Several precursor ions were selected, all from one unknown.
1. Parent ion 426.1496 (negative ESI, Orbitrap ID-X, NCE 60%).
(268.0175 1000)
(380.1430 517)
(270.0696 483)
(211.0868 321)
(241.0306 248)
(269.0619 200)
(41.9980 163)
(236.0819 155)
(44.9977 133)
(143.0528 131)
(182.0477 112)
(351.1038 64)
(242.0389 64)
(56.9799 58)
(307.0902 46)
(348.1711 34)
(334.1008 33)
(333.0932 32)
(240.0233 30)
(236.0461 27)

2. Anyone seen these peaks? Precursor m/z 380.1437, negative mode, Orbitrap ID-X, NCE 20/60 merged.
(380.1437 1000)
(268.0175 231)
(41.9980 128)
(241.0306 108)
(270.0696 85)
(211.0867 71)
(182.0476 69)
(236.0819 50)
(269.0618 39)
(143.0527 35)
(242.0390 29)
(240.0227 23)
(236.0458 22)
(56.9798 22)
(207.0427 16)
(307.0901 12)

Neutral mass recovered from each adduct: 381.1514 from 426.1496 as [M+HCOO]-; 381.1510 from 380.1437 as [M-H]-.
1. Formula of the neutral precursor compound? C21H23N3O2S
2. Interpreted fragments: from the [M+HCOO]- precursor, 380.1430 C21H22N3O2S-, 270.0696 C14H12N3OS-, 268.0175 C13H6N3O2S-, 211.0868 C13H11N2O-, 41.9980 CNO-
3. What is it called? N-(6-ETHYL-5-OXO-5,6-DIHYDROPYRIDO[2,3-B][1,5]BENZOTHIAZEPIN-9-YL)CYCLOHEXANECARBOXAMIDE
4. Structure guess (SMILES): CCN1C(=O)c2cccnc2Sc2cc(NC(=O)C3CCCCC3)ccc21
